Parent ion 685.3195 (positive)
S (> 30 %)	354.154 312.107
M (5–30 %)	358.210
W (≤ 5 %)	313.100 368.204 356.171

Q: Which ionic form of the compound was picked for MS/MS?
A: [2M+Na]+
Q: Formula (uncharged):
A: C16H21N5O3
Q: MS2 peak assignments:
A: 354.154 C16H21N5NaO3+, 312.107 C13H15N5NaO3+
Q: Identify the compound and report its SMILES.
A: Cn1cnnc1C1CN(C(=O)c2ccnc(OC(C)C)c2)CCO1
Q: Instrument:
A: Bruker timsTOF Pro 2
Q: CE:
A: 60 eV
Q: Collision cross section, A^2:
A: 260.4
